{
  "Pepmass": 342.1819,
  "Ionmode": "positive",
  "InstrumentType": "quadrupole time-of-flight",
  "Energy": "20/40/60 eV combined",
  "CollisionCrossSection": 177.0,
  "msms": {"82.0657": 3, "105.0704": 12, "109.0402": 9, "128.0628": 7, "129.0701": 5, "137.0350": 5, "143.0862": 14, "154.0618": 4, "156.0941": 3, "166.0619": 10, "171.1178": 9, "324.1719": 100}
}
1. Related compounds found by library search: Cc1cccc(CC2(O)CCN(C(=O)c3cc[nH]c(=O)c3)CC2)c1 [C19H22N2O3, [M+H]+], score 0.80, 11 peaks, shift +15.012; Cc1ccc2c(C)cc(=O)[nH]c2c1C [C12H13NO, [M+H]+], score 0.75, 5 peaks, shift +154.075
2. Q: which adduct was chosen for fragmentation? [M+H]+
3. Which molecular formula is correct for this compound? C19H23N3O3
4. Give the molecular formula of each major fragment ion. 324.1719 C19H22N3O2+, 143.0862 C11H11+, 105.0704 C8H9+
5. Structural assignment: C(c1ccccc1CO)C1CCN(C(=O)c2cc(OC)ncn2)CC1
6. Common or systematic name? (2-{[1-(6-methoxypyrimidine-4-carbonyl)piperidin-4-yl]methyl}phenyl)methanol
